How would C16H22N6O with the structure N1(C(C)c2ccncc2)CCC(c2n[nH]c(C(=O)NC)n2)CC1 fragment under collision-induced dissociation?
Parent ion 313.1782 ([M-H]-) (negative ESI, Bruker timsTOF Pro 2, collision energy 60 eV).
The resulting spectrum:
Ion at 94.041, int. 23 / Ion at 151.063, int. 100
Ion at 165.079, int. 3 / Ion at 206.102, int. 9
CCS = 187.1
